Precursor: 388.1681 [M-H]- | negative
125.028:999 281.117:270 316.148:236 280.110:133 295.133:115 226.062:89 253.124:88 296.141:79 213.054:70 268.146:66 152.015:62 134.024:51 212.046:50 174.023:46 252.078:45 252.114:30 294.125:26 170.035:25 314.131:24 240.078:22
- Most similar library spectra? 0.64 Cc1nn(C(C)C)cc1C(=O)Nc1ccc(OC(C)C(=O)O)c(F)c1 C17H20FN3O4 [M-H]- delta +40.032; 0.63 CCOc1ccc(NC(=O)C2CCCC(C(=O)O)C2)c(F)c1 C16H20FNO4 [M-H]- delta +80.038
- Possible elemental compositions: C20H24FN3O4 (+0.8 ppm), C13H21F6N7 (-2.3 ppm), C14H25FN7O3P (+3.4 ppm); 94 CHNOPSFCl formulas within 10 ppm
- Based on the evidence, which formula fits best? C20H24FN3O4
- Main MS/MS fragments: 316.148 C17H19FN3O2-; 280.110 C16H14N3O2-; 125.028 C6H4FNO-
- Predicted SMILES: CC(Oc1ccc(NC(=O)c2cn(C)nc2C2CCCCC2)cc1F)C(=O)O
- Instrument: Bruker timsTOF Pro 2
- Energy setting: 60 eV
- CCS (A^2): 196.6
